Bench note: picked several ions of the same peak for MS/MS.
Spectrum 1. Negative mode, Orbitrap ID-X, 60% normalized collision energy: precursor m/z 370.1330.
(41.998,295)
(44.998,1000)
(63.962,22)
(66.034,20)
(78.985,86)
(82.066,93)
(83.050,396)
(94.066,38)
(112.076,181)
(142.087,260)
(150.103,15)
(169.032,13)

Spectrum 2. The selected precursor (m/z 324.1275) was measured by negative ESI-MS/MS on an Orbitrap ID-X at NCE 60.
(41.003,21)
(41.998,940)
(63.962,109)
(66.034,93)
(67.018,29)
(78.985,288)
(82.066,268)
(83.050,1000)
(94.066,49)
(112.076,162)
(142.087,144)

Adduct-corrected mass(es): 325.1348 from 370.1330 as [M+HCOO]-; 325.1348 from 324.1275 as [M-H]-.
1. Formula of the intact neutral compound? C16H23NO4S
2. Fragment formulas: from the [M+HCOO]- precursor, 142.087 C7H12NO2-, 112.076 C6H10NO-, 83.050 C5H7O-, 82.066 C5H8N-, 41.998 CNO-
3. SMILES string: C(=O)(NCc1ccc(C)c(S(C)(=O)=O)c1)C1(C(C)C)COC1
